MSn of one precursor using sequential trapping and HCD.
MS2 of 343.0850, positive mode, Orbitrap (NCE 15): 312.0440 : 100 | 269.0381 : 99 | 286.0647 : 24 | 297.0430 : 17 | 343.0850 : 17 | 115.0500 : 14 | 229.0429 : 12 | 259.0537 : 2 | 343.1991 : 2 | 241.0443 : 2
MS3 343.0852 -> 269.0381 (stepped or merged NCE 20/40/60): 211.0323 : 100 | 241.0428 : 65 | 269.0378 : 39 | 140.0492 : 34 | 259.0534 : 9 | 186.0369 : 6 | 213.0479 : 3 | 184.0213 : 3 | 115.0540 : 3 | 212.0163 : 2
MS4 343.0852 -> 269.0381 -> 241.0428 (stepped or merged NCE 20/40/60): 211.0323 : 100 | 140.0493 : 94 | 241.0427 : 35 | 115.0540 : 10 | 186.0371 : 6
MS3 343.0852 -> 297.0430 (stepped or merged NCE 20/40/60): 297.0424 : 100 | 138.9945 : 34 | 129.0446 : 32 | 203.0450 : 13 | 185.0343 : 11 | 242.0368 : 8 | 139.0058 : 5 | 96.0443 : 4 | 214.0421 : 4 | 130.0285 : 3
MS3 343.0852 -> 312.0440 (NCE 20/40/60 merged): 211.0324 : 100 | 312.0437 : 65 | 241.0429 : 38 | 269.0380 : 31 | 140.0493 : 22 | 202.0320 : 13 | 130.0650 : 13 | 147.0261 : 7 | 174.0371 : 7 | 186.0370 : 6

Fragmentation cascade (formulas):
C16H15N4O3S+ -(C2H6N2O)-> C14H9N2O2S+ -(CO)-> C13H9N2OS+
C16H15N4O3S+ -(C2H6O)-> C14H9N4O2S+
C16H15N4O3S+ -(CH5N)-> C15H10N3O3S+
{"adduct": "[M+H]+", "formula": "C16H14N4O3S", "smiles": "CNC(=O)NC(=O)Cn1cnc2sc(-c3ccccc3)cc2c1=O"}
